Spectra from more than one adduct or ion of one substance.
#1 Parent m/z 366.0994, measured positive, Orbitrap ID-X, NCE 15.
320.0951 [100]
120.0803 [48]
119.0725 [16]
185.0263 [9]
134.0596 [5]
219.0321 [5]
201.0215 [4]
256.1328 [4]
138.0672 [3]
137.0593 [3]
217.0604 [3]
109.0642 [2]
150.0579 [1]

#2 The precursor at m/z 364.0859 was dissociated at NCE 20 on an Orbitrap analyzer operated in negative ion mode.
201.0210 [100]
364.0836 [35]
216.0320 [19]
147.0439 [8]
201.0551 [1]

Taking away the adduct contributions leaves 365.0921 from 366.0994 as [M+H]+; 365.0932 from 364.0859 as [M-H]-.
Write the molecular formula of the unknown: C17H19NO6S. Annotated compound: N-[(2,5-dimethoxyphenyl)sulfonyl]phenylalanine. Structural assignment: c1cccc(CC(NS(=O)(=O)c2cc(OC)ccc2OC)C(=O)O)c1.
